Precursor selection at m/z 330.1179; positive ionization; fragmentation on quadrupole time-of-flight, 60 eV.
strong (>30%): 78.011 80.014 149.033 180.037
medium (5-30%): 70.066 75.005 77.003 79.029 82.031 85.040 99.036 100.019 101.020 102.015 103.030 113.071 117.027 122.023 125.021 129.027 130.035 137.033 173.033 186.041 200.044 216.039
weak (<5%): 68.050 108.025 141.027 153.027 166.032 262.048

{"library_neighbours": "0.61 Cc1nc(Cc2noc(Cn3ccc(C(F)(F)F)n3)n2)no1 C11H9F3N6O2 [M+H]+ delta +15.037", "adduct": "[M+H]+", "candidate_formulas": "C9H24N5O2PS2 (-0.9 ppm), C13H14F3N5O2 (+2.0 ppm), C10H18F3N5O2S (-8.2 ppm), C8H12F5N9 (-9.0 ppm); 54 CHNOPSFCl formulas within 10 ppm", "formula": "C13H14F3N5O2", "fragments": "200.044 C8H5F3N3+, 180.037 C8H4F2N3+, 149.033 C5H4F3N2+, 99.036 C4H4FN2+, 70.066 C4H8N+", "diagnostic_ions": "70.066 = pyrrolinium (proline/pyrrolidine immonium)", "smiles": "NC1CCN(C(=O)c2cc(Cn3ccc(C(F)(F)F)n3)on2)C1"}
